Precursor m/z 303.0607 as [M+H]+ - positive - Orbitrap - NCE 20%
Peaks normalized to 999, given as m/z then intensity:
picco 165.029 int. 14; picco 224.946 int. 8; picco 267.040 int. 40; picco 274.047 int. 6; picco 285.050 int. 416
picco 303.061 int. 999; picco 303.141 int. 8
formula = C14H10N2O6
fragments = 285.050 C14H9N2O5+, 267.040 C14H7N2O4+
rdbe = 11
smiles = O=C(O)c1cc(N=Nc2ccc(O)c(C(=O)O)c2)ccc1O
name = Olsalazine
